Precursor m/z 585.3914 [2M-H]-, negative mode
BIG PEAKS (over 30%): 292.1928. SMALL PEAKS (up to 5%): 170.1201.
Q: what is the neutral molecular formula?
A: C17H27NO3
Q: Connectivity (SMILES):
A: O=C(NC(CC1CCCCC1)C(=O)O)C1CCC2CC2C1
Q: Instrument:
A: Bruker timsTOF Pro 2
Q: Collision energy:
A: 40 eV
Q: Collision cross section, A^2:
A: 254.3
